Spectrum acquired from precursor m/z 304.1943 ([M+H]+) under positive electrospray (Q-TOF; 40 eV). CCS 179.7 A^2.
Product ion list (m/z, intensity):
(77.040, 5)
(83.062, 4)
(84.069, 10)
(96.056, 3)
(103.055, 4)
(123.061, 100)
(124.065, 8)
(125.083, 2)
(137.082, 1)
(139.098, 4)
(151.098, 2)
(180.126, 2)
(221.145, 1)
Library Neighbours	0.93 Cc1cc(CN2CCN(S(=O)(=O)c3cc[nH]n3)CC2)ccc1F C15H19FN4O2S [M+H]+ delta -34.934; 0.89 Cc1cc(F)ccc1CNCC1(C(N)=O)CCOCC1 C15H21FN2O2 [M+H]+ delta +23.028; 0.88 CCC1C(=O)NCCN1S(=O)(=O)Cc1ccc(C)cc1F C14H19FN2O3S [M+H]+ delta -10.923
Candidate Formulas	C13H23F2N5O (-0.1 ppm), C15H29NO3S (+0.7 ppm), C16H22FN5 (+3.6 ppm), C15H26FNO4 (+8.0 ppm), C11H25N7OS (+9.5 ppm); 8 CHNOPSFCl formulas within 10 ppm
Formula	C16H22FN5
Diagnostic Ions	77.040 = phenyl
Rdbe	8
Smiles	Cc1nc(CN2CCN(Cc3ccc(F)c(C)c3)CC2)n[nH]1
